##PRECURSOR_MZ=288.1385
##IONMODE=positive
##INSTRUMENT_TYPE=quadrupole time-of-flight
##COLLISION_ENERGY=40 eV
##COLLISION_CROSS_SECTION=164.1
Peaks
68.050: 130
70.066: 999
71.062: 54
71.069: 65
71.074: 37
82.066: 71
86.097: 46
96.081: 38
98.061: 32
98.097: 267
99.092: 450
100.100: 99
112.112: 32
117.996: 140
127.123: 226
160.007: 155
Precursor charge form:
[M+H]+
What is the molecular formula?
C12H21N3O3S
Write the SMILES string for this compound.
CCCN(C1CCNC1)S(=O)(=O)c1c(C)noc1C
